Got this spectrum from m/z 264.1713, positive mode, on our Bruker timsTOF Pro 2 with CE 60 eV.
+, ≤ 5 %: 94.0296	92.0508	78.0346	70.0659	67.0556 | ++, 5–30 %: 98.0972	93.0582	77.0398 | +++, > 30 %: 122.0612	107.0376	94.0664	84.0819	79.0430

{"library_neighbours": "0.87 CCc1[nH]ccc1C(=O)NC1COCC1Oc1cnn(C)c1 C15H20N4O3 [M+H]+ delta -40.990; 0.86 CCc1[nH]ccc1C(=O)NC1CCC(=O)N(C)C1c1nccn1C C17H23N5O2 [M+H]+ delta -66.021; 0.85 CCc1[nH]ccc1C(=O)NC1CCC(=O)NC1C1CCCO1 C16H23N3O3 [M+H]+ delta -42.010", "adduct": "[M+H]+", "formula": "C14H21N3O2", "smiles": "CCc1[nH]ccc1C(=O)N(C)C1CCCCNC1=O"}
